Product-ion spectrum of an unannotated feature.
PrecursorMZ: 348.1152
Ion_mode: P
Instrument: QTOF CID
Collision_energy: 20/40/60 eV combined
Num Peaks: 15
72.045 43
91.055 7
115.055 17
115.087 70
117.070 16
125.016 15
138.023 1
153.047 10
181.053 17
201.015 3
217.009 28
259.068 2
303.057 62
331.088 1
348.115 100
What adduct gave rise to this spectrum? [M+H]+. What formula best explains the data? C14H22ClN3O3S. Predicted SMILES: CC(C)c1ccc(Cl)c(S(=O)(=O)NCCNC(=O)N(C)C)c1.
